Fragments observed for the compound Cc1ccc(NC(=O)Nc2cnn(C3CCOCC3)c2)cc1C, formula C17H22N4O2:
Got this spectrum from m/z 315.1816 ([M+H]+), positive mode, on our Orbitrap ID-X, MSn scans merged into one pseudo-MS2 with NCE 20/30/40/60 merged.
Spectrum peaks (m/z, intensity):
55.0540 [11] "C4H7+" | 57.0446 [21] | 67.0540 [14] "C5H7+" | 69.0445 [15] "C3H5N2+" | 84.0554 [37] "C3H6N3+" | 96.0554 [20] "C4H6N3+" | 107.0728 [26] "C7H9N+" | 110.0347 [24] "C4H4N3O+" | 122.0962 [26] "C8H12N+" | 231.1240 [65] "C12H15N4O+" | 243.1239 [25] "C13H15N4O+" | 315.1813 [100] "C17H23N4O2+"
